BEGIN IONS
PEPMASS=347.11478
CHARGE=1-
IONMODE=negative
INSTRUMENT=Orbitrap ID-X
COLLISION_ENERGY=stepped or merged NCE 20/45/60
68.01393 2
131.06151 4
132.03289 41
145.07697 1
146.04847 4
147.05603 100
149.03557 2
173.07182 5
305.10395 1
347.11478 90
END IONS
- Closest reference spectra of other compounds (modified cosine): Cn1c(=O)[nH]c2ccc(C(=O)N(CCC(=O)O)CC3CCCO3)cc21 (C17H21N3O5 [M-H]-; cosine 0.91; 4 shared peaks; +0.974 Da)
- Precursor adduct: [M-H]-
- Molecule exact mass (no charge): 348.1222
- Anyone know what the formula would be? C19H16N4O3
- Which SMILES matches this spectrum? Cc1ccc(NC(=O)c2ccc3[nH]c(=O)n(C)c3c2)cc1-c1ncco1
